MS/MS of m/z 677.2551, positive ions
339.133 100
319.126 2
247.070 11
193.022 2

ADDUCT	[2M+H]+
FORMULA	C17H17F3N2O2
SMILES	Cc1ccccc1C1CCN(C(=O)c2ncoc2C(F)(F)F)CC1
INSTRUMENT	Bruker timsTOF Pro 2
COLLISION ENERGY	40 eV
CCS	260.6
